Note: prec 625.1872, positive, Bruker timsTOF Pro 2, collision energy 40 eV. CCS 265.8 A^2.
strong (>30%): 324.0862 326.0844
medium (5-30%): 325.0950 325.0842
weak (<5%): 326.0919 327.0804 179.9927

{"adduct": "[2M+Na]+", "formula": "C16H16ClN3O", "groups": "benzene ring, aryl chloride", "smiles": "Cc1ccc(C2=CCN(c3cn[nH]c(=O)c3Cl)CC2)cc1"}
